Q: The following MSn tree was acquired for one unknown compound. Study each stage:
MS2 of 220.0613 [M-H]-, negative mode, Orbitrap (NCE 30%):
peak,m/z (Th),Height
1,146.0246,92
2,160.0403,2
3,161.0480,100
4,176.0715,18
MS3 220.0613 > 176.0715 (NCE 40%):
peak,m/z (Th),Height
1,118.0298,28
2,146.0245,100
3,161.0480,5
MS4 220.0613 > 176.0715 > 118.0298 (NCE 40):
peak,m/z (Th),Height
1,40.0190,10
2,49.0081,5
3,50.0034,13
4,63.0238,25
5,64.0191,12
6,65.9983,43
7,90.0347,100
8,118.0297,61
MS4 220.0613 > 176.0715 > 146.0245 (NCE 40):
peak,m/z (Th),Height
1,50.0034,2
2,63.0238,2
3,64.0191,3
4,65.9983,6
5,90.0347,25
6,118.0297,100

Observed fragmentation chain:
C11H10NO4- -(CO2)-> C10H10NO2- -(C3H6O)-> C7H4NO-
C11H10NO4- -(CO2)-> C10H10NO2- -(C2H6)-> C8H4NO2-
formula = C11H11NO4
class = Indoles and derivatives
smiles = COc1cc2cc(C(=O)O)[nH]c2cc1OC
